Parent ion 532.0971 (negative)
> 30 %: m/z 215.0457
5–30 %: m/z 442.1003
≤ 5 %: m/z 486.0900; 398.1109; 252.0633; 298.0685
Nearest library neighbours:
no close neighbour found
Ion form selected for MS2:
[M+HCOO]-
Which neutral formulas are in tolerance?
C23H16F3N3O6 (-0.5 ppm), C15H24Cl2FN7O4S (+3.6 ppm), C20H16F2N7O4P (+4.0 ppm); 209 CHNOPSFCl formulas within 5 ppm
Top-ranked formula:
C23H16F3N3O6
The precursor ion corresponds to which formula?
C24H17F3N3O8-
Loss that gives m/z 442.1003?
C2H2O4
Predicted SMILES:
Cn1c(=O)oc2cc(-n3cc(C(=O)O)c(=O)n(C4CCc5c4cccc5C(F)(F)F)c3=O)ccc21
Which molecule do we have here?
Fulacimstat
Instrument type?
Orbitrap ID-X
CE:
15% (normalized)
